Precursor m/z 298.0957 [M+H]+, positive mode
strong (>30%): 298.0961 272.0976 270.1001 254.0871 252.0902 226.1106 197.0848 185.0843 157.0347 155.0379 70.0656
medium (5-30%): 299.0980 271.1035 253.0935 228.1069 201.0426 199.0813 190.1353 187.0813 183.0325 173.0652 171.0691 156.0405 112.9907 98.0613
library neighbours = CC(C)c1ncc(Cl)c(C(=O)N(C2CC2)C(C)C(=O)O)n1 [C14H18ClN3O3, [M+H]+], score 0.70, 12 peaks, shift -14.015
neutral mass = 297.0880
candidate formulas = C13H16ClN3O3 (+1.4 ppm), C7H17ClN7O2P (+4.8 ppm), C19H11N3O (-6.0 ppm); 36 CHNOPSFCl formulas within 10 ppm
formula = C13H16ClN3O3
precursor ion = C13H17ClN3O3+
fragments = 270.1001 C12H17ClN3O2+; 252.0902 C12H15ClN3O+; 155.0379 C7H8ClN2+
neutral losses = CO (carbon monoxide) to 270.1001, CH2O2 (formic acid (or H2O + CO)) to 252.0902
rdbe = 7
groups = carboxylic acid; amide; pyrimidine; aryl chloride
smiles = CC(C)c1ncc(Cl)c(C(=O)N(CC(=O)O)C2CC2)n1
instrument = Bruker timsTOF Pro 2
collision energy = 20 eV
ccs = 160.1
